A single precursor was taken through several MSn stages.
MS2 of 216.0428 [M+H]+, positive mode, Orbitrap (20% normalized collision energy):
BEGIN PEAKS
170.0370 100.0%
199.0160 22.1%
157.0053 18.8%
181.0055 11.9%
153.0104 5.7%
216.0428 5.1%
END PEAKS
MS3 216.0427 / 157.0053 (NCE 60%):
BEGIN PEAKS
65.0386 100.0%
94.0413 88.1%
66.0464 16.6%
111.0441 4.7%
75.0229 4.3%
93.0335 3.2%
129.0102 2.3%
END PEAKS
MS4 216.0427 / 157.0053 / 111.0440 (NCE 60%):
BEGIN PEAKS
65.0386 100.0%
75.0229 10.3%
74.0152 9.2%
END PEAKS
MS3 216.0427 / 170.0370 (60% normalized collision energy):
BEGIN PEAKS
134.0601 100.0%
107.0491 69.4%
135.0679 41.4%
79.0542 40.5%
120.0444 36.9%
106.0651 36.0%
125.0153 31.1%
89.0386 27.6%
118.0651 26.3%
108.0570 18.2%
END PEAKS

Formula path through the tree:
C9H11ClNO3+, minus C2H5NO gives C7H6ClO2+
C9H11ClNO3+, minus CH2O2 gives C8H9ClNO+
Question: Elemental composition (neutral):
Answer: C9H10ClNO3
Question: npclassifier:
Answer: Amino acids and Peptides; Small peptides
Question: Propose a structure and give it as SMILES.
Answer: NC(Cc1ccc(O)c(Cl)c1)C(=O)O
Question: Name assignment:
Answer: 3-Chloro-L-tyrosine
